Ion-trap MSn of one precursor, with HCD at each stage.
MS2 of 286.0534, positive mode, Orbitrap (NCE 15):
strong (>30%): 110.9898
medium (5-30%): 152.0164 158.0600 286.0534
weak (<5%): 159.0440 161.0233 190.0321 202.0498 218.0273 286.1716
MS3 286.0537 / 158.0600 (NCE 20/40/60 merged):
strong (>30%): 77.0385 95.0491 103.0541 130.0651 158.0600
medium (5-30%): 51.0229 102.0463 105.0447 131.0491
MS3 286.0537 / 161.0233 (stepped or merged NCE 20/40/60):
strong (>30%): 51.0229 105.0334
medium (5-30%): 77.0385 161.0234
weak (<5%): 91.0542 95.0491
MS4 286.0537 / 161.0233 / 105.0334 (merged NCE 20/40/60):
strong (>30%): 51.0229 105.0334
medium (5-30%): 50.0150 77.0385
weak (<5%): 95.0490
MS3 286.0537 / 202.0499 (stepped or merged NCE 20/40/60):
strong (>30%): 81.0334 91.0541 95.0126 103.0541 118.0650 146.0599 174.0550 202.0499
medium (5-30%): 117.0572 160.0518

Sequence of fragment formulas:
C15H12NO3S+, minus C5H4O2S gives C10H8NO+
C15H12NO3S+, minus C6H7NS gives C9H5O3+, minus C2O2 gives C7H5O+
C15H12NO3S+, minus C4H4S gives C11H8NO3+
{"adduct": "[M+H-H2O]+", "formula": "C15H13NO4S", "smiles": "O=C(NCC(O)c1ccc(-c2ccco2)o1)c1cccs1"}
